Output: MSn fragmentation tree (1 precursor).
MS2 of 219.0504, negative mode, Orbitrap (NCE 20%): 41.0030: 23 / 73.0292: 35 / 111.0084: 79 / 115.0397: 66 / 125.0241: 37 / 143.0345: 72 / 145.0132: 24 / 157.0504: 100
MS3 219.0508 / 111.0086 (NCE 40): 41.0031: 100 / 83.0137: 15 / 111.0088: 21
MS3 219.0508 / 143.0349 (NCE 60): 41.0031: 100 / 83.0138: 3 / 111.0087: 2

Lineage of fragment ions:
C8H11O7-, minus C3H8O4 gives C5H3O3-
C8H11O7-, minus C2H4O3 gives C6H7O4-
Adduct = [M-H]-
Formula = C8H12O7
Name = dimethyl
Smiles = COC(=O)CC(O)(CC(=O)O)C(=O)OC
